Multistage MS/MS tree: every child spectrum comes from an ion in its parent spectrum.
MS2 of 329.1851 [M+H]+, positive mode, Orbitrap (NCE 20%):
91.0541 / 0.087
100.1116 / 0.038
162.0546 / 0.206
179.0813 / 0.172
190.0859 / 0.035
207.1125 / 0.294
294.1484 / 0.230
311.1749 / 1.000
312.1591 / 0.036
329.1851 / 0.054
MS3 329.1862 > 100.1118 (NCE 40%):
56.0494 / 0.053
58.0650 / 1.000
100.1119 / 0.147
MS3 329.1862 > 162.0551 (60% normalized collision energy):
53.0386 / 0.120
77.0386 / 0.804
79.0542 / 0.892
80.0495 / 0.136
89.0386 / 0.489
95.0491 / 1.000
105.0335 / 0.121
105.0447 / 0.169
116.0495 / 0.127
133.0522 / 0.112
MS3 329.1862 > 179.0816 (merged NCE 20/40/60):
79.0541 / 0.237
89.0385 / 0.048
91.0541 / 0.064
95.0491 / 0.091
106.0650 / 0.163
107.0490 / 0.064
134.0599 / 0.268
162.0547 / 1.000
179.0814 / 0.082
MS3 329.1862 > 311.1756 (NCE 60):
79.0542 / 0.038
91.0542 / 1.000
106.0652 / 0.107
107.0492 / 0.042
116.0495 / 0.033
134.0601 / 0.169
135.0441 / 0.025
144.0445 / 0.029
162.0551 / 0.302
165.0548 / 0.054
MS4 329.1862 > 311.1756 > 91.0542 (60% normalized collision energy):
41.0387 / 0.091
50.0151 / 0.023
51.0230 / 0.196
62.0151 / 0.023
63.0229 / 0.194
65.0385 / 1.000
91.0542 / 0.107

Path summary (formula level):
C19H25N2O3+ -(C13H11NO3)-> C6H14N+
C19H25N2O3+ -(C10H17NO)-> C9H8NO2+
C19H25N2O3+ -(C10H14O)-> C9H11N2O2+
C19H25N2O3+ -(H2O)-> C19H23N2O2+ -(C12H16N2O2)-> C7H7+
FORMULA	C19H24N2O3
NAME	labetalol
SMILES	c1cccc(CCC(C)NCC(O)c2ccc(O)c(C(N)=O)c2)c1
